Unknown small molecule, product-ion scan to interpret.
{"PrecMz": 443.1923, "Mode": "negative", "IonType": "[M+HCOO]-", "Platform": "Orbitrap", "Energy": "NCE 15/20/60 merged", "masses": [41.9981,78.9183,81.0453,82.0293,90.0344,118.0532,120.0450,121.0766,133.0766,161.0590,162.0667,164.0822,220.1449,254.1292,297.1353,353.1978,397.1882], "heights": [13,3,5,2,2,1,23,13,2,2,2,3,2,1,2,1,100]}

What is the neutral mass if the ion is [M+HCOO]-? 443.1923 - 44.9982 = 398.1941 Da.
Elemental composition C21H26N4O4 (-3.3 ppm, RDBE 11), picked from 46 formulas within 5 ppm.
Major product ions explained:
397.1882 C21H25N4O4-, loss of formic acid from the adduct (CH2O2)
121.0766 C7H9N2-, loss of C15H18N2O6
120.0450 C7H6NO-, loss of C15H21N3O5
81.0453 C4H5N2-, loss of C18H22N2O6
41.9981 CNO-, loss of C21H27N3O5; cyanate
Bond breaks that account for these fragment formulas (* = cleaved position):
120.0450 *NC(=O)c1cccc(*)c1
81.0453 *c1cnn(C)c1
Name: rac-3-({[(2R,3S)-1-tert-butyl-2-(1-methyl-1H-pyrazol-4-yl)-5-oxopyrrolidin-3-yl]methyl}carbamoyl)benzoic acid; Formula: C21H26N4O4; SMILES: Cn1cc(C2C(CNC(=O)c3cccc(C(=O)O)c3)CC(=O)N2C(C)(C)C)cn1
